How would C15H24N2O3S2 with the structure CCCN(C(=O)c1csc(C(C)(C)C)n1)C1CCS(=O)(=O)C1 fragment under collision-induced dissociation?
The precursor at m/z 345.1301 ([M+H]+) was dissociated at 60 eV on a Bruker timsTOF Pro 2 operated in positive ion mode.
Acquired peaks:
w, 0-5%: m/z 140.0532 [C7H10NS+]; 186.0590 [C8H12NO2S+]
m, 5-30%: m/z 83.9904 [C3H2NS+]
s, 30-100%: m/z 111.9856 [C4H2NOS+]; 168.0487 [C8H10NOS+]
